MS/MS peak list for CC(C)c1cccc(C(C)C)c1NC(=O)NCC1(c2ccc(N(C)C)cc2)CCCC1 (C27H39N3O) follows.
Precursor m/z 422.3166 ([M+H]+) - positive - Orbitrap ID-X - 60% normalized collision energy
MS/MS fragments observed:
#, peak_mz, relative abundance
1, 81.0696, 15
2, 98.0962, 23
3, 122.0963, 5
4, 134.0962, 100
5, 160.1121, 4
6, 202.1593, 8
